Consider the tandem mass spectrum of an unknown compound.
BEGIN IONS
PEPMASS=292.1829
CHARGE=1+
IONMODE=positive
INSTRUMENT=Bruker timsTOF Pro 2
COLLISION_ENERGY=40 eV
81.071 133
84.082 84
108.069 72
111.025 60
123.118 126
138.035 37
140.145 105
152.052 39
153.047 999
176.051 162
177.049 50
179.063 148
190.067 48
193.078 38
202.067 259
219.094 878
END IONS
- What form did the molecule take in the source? [M+H]+
- What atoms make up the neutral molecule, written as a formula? C16H22FN3O
- Structure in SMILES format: CC1(C)CC(Nc2nc3cc(F)ccc3o2)CC(C)(C)N1
